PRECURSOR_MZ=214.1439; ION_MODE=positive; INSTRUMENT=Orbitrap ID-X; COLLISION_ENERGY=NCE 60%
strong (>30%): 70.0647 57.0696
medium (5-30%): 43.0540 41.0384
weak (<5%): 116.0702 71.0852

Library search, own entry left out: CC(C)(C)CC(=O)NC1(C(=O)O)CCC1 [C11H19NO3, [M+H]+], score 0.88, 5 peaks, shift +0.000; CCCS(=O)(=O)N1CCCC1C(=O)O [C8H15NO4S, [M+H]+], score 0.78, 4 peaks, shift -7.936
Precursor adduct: [M+H]+
State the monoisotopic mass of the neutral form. 213.1365
Which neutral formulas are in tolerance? C11H19NO3 (+0.6 ppm)
What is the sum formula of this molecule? C11H19NO3
Q: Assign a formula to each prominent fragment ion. 116.0702 C5H10NO2+, 70.0647 C4H8N+, 57.0696 C4H9+, 43.0540 C3H7+, 41.0384 C3H5+
Diagnostic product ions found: 70.0647 = pyrrolinium (proline/pyrrolidine immonium); 57.0696 = butyl cation
Structure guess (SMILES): C1(C(=O)O)CCCN1C(=O)CC(C)(C)C
